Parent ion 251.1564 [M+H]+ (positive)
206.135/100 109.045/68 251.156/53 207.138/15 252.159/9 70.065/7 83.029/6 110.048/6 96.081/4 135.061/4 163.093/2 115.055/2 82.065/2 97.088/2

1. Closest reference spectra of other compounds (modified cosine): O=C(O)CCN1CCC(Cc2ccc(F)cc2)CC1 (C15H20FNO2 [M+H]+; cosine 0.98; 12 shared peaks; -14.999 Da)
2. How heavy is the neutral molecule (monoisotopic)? 250.1481
3. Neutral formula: C14H19FN2O
4. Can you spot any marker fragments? 109.045 = fluorobenzyl
5. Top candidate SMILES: C1CN(CC(N)=O)CCC1Cc1ccccc1F
6. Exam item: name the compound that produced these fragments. 2-{4-[(2-fluorophenyl)methyl]piperidin-1-yl}acetamide
7. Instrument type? Bruker timsTOF Pro 2
8. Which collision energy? stepped 20/40/60 eV
9. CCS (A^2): 160.5
